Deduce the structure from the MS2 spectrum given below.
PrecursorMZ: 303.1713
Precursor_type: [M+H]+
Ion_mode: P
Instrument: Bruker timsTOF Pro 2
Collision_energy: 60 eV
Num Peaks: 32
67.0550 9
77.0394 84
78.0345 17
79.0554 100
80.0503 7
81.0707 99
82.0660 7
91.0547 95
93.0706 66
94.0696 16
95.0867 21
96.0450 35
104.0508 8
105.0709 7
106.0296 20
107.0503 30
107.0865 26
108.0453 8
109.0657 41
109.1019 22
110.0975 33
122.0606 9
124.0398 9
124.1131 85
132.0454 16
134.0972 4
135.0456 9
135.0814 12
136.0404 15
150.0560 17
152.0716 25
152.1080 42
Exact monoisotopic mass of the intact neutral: 302.1630
Write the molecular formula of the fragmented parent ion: C17H23N2O3+
Main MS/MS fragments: 152.1080 C9H14NO+; 124.1131 C8H14N+; 109.0657 C7H9O+; 93.0706 C7H9+; 91.0547 C7H7+; 81.0707 C6H9+; 79.0554 C6H7+; 77.0394 C6H5+
Telltale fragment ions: 77.0394 = phenyl
Which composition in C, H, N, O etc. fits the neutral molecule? C17H22N2O3
Present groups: amide, secondary amine, benzene ring, piperidine, pyrrolidine
Putative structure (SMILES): O=C(CC1CC2CCC(C1)N2)Nc1cccc2c1OCCO2
So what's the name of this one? 2-{8-azabicyclo[3.2.1]octan-3-yl}-N-(2,3-dihydro-1,4-benzodioxin-5-yl)acetamide
